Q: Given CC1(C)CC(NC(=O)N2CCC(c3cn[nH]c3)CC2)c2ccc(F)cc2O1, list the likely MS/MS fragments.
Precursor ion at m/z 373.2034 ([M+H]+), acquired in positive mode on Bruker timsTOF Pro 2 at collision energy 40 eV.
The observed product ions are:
strong (>30%): 179.0875
medium (5-30%): 109.0455 125.0406 137.0407 151.0570 178.0985
weak (<5%): 151.0927 152.1194
Ion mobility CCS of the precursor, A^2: 195.0
